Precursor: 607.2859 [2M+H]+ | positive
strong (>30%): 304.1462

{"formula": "C16H18FN3O2", "instrument": "Bruker timsTOF Pro 2", "collision_energy": "20 eV", "ccs": "241.3"}
